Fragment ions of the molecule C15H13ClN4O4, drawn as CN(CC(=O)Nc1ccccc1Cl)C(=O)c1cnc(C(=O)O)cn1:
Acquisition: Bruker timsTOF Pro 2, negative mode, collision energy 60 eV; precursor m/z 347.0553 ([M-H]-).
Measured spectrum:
Peak m/z, norm. int., annotation
79.0307, 1000, C4H3N2-
90.0348, 577, C6H4N-
93.0457, 101, C5H5N2-
106.0407, 133, C5H4N3-
107.0479, 103, 
126.0112, 823, C6H5ClN-
133.0272, 285, 
148.0505, 213, C7H6N3O-
CCS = 183.6
